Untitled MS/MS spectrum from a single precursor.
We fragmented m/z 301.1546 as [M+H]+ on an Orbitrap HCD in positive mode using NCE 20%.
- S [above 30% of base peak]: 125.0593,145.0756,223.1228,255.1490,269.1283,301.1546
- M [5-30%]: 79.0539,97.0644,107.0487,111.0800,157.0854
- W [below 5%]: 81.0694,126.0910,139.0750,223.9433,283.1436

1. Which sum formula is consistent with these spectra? C17H20N2O3
2. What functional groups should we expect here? carboxylic acid, methoxy, benzene ring, pyrazole
3. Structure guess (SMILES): c1ccccc1-c1cnn(C2(C(=O)O)CCC(OC)CC2)c1
